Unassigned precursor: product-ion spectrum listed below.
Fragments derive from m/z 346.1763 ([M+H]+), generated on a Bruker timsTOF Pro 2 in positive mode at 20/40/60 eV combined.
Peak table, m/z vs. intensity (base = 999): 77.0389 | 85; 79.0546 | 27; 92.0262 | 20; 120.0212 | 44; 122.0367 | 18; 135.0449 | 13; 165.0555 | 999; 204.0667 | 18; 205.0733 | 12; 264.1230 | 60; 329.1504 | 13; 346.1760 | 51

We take [M+H]+, so the intact neutral weighs 346.1763 - 1.0073 = 345.1690 Da.
My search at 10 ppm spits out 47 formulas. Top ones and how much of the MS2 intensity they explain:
C18H23N3O4 +0.5 ppm, 100%
C16H25F2N3OS +1.1 ppm, 100%
C11H23N9O2S -1.5 ppm, 99%
C13H24ClN7O2 +3.0 ppm, 100%
Coverage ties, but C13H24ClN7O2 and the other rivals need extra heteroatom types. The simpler C18H23N3O4 is right (+0.5 ppm; RDBE 9).
So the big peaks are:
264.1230 C14H18NO4+, loss of C4H6N2
165.0555 C9H9O3+, loss of C9H15N3O
77.0389 C6H5+, loss of C12H19N3O4; phenyl
Matched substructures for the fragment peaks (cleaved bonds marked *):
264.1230 *C1OCCCC1NCc1cc(OC)c2c(c1)OCO2
165.0555 *Cc1cc(OC)c2c(c1)OCO2
Answer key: (2R,3S)-N-[(7-methoxy-1,3-dioxaindan-5-yl)methyl]-2-(1-methyl-1H-pyrazol-4-yl)oxan-3-amine (C18H23N3O4); SMILES COc1cc(CNC2CCCOC2c2cnn(C)c2)cc2c1OCO2
